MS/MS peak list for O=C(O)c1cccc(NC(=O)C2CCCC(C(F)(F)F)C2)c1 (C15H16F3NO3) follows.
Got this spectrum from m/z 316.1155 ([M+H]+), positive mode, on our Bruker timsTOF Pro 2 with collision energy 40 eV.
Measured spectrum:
strong (>30%): 111.061 [C7H8F+] 131.067 [C7H9F2+] 151.074 [C7H10F3+] 298.105 [C15H15F3NO2+]
medium (5-30%): 77.039 [C6H5+] 91.055 [C7H7+] 94.066 109.045 [C7H6F+] 120.045 [C7H6NO+] 136.040 [C7H6NO2+] 138.055 [C7H8NO2+] 148.040 164.035 [C8H6NO3+] 179.068 [C8H10F3O+] 270.111 [C14H15F3NO+] 296.110 [C15H16F2NO3+]
weak (<5%): 92.050 [C6H6N+] 93.070 [C7H9+] 121.029 [C7H5O2+] 242.115 [C13H15F3N+]
